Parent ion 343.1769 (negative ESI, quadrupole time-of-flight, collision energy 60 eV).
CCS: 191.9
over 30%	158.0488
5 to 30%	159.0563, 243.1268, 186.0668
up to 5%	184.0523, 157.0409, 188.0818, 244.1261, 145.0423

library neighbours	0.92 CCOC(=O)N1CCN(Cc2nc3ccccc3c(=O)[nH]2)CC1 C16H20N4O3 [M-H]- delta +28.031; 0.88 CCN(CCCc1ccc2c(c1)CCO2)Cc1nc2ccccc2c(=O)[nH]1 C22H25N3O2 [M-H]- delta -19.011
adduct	[M-H]-
candidate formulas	C18H24N4O3 (-1.9 ppm), C17H28O7 (+2.0 ppm), C14H28N6S2 (+7.2 ppm), C16H21FN8 (-9.1 ppm), C9H20F4N10 (+9.7 ppm); 46 CHNOPSFCl formulas within 10 ppm
formula	C18H24N4O3
fragments	243.1268 C13H15N4O-; 159.0563 C9H7N2O-; 158.0488 C9H6N2O-
neutral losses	C5H8O2 (a Boc group, as isobutene + CO2) to 243.1268
smiles	CC(C)(C)OC(=O)N1CCN(Cc2nc3ccccc3c(=O)[nH]2)CC1
